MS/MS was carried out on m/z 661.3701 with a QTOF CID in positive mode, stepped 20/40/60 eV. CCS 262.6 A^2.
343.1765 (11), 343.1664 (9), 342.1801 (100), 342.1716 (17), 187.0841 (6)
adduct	[2M+Na]+
formula	C17H25N3O3
precursor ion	C34H50N6NaO6+
groups	carboxylic acid; amide; tertiary amine
smiles	Cc1ccc(C(=O)NC2CC(N(CC(=O)O)CC3CC3)C2)n1C
